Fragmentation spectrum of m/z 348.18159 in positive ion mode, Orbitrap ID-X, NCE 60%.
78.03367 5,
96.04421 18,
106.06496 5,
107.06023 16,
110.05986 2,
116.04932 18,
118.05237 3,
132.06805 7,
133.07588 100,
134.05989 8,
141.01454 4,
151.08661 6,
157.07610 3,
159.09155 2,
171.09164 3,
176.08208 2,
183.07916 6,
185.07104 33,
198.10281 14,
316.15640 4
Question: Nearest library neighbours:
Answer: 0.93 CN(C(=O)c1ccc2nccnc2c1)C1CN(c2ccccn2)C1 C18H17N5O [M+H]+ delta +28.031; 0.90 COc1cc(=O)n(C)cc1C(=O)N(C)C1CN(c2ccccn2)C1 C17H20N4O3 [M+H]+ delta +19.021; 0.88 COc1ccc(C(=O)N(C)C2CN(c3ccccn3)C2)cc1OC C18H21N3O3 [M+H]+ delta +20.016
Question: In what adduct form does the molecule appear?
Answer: [M+H]+
Question: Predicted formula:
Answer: C20H21N5O
Question: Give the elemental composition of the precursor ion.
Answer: C20H22N5O+
Question: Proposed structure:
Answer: CN(C(=O)c1cc(-c2ccccc2)nn1C)C1CN(c2ccccn2)C1
